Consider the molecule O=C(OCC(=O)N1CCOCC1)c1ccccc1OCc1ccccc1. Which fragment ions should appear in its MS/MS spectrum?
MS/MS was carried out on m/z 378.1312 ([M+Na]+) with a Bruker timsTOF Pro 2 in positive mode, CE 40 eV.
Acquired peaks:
+ (0-5%): [136.037 138.052 173.018 173.026 174.032]
++ (5-30%): [110.057 143.011 160.013 173.022]
+++ (30-100%): [166.048 287.077]
Collision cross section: 184.7
